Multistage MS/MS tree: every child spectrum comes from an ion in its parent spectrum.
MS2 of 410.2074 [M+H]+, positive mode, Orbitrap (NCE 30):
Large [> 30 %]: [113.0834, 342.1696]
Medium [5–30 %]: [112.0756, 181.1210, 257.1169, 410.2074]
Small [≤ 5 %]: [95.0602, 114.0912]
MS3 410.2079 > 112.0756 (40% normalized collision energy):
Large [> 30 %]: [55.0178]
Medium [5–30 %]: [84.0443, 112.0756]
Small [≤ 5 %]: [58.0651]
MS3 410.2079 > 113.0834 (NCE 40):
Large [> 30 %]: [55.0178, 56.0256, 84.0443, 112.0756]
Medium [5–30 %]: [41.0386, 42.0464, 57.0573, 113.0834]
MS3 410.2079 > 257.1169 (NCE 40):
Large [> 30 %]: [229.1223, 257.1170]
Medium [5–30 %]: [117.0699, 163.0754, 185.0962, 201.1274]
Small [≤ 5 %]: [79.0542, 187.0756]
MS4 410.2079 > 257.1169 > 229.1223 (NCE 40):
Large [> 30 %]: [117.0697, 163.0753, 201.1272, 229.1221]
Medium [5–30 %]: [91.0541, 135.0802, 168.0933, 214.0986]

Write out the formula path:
C23H28N3O4+ -(C17H18N2O3)-> C6H10NO+
C23H28N3O4+ -(C17H17N2O3)-> C6H11NO+
C23H28N3O4+ -(C7H11N3O)-> C16H17O3+ -(CO)-> C15H17O2+
1. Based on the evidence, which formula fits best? C23H27N3O4
2. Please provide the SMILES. Cc1c(OC(C)C(=O)NCCCn2ccnc2)ccc2c3c(c(=O)oc12)CCCC3
